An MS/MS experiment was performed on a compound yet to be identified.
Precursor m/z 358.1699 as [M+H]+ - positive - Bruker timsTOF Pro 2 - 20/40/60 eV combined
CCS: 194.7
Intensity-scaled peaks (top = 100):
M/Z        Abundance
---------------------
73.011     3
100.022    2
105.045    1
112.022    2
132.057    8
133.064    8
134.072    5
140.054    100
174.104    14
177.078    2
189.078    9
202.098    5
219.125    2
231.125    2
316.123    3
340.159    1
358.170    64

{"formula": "C18H23N5OS", "smiles": "Cc1cc(C(=O)NCC(C)c2ncc(C)s2)c2cnn(C(C)C)c2n1"}
